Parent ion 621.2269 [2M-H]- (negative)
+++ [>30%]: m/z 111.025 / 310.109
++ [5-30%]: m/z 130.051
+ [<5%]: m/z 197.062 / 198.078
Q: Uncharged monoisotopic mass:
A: 311.1169
Q: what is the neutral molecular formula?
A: C15H18FNO5
Q: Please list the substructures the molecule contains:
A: carboxylic acid; amide; benzene ring; morpholine; aryl fluoride
Q: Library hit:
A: 4-[4-(2-fluorophenoxy)butanoyl]morpholine-3-carboxylic acid
Q: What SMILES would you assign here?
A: O=C(O)C1COCCN1C(=O)CCCOc1ccccc1F
Q: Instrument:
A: Bruker timsTOF Pro 2
Q: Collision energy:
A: 40 eV
Q: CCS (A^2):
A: 236.7
